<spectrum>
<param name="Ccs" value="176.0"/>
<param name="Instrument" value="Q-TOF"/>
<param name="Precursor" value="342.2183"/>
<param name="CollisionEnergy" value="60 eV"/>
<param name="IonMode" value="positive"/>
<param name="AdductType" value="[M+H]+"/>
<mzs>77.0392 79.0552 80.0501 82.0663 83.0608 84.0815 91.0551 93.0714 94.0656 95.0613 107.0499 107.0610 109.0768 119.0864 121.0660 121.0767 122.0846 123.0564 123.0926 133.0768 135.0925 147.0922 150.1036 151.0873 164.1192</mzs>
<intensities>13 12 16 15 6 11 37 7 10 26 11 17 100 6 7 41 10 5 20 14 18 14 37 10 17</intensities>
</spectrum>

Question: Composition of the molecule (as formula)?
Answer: C20H27N3O2
Question: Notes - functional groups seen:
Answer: amide, benzene ring, piperidine, pyrazole
Question: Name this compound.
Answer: 1-[4-(1-methyl-1H-pyrazol-4-yl)piperidin-1-yl]-2-[4-(propan-2-yl)phenoxy]ethan-1-one
Question: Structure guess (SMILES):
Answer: CC(C)c1ccc(OCC(=O)N2CCC(c3cnn(C)c3)CC2)cc1
